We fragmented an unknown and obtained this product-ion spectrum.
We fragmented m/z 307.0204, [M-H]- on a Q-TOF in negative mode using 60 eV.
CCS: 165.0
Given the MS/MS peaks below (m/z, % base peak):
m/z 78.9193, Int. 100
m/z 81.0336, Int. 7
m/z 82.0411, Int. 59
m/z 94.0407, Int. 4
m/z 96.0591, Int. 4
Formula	C12H13BrN4O
Smiles	c1nc(C)nn1CC(=O)Nc1ccc(Br)c(C)c1
